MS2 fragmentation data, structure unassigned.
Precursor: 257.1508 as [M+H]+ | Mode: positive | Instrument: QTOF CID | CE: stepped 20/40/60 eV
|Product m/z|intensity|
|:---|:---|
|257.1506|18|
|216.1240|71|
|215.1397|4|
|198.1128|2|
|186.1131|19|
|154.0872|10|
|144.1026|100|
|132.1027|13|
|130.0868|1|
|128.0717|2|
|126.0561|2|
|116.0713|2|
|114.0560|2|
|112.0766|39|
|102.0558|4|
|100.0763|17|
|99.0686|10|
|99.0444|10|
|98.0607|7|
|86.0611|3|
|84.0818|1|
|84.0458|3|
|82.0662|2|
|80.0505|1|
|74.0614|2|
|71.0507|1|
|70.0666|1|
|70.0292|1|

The [M+H]+ assignment implies a neutral mass of 257.1508 - 1.0073 = 256.1435 Da.
The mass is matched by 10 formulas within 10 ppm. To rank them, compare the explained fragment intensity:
C12H20N2O4 +4.7 ppm, 99%
C10H17FN6O -4.9 ppm, 60%
C7H18F2N6O2 -9.4 ppm, 49%
C10H22F2N2OS +5.6 ppm, 39%
Result: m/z 132.1027 explained (C6H14NO2+, C12H20N2O4); not explained (C10H17FN6O).
On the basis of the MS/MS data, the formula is C12H20N2O4 (+4.7 ppm; 4 rings and double bonds).
Explaining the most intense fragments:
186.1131 C9H16NO3+, loss of C3H5NO
154.0872 C8H12NO2+, loss of C4H9NO2
144.1026 C7H14NO2+, loss of C5H7NO2
132.1027 C6H14NO2+, loss of C6H7NO2
112.0766 C6H10NO+, loss of C6H11NO3
100.0763 C5H10NO+, loss of C7H11NO3; methylene-morpholinium
99.0686 C5H9NO+, loss of C7H12NO3
99.0444 C5H7O2+, loss of C7H14N2O2
98.0607 C5H8NO+, loss of C7H13NO3
The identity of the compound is C1C(COC)OCCN1C(=O)C1CN(C(C)=O)C1, formula C12H20N2O4.
